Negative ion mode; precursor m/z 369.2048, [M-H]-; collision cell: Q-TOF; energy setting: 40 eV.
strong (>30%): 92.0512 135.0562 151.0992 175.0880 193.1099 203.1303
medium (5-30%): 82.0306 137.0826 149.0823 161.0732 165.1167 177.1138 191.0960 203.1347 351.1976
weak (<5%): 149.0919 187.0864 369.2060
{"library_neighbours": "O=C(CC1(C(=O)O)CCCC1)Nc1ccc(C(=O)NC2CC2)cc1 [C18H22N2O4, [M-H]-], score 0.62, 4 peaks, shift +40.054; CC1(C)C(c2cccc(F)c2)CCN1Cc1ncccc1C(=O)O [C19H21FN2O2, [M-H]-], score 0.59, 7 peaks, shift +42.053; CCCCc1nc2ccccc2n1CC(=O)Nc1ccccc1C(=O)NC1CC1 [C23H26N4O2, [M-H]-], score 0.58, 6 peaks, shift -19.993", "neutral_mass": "370.2117", "candidate_formulas": "C11H28ClFN10O (+0.2 ppm), C19H26N6O2 (+1.0 ppm), C18H30N2O6 (+4.6 ppm), C18H33F3O2S (-8.8 ppm), C20H31FO5 (-9.4 ppm); 52 CHNOPSFCl formulas within 10 ppm", "formula": "C19H26N6O2", "smiles": "CCN(C)c1cc(N2CC(O)CC2CNC(=O)c2ccnc(C)c2)ncn1"}
